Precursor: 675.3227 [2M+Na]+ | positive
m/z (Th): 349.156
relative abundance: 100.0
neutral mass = 326.1664
formula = C16H26N2O3S
instrument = Bruker timsTOF Pro 2
collision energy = stepped 20/40/60 eV
ccs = 247.5
